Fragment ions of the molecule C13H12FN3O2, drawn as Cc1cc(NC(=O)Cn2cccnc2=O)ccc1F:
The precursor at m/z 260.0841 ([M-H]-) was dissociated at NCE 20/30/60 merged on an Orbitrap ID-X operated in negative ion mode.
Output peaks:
strong (>30%): 109.0402 260.0840 41.9981
medium (5-30%): 82.0293 81.0214 95.0245
weak (<5%): 52.0188
